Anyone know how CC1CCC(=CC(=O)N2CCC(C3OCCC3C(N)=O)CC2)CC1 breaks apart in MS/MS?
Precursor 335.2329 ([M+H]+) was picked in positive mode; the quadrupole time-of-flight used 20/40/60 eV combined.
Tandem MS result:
199.1450: 100 / 335.2333: 58 / 137.0969: 54 / 182.1181: 13 / 109.1019: 13 / 93.0706: 10 / 81.0708: 5 / 91.0550: 3 / 95.0865: 3 / 119.0861: 2 / 77.0392: 2
CCS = 186.4
